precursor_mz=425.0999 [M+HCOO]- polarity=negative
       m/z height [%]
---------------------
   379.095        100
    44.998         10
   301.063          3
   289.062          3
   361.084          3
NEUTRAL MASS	380.1027
CANDIDATE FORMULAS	C11H18FN6O6P (+2.0 ppm), C13H14ClFN10O (-2.0 ppm), C19H21ClO6 (-2.5 ppm), C12H17F5N2O6 (+2.7 ppm), C14H17FN8S2 (+4.0 ppm); 85 CHNOPSFCl formulas within 5 ppm
FORMULA	C19H21ClO6
PRECURSOR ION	C20H22ClO8-
FRAGMENTS	379.095 C19H20ClO6-; 361.084 C19H18ClO5-; 301.063 C17H14ClO3-; 289.062 C16H14ClO3-
SMILES	OCC1OC(c2ccc(Cl)c(Cc3ccc(O)cc3)c2)C(O)C(O)C1O
INSTRUMENT	Orbitrap ID-X
COLLISION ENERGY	20% (normalized)
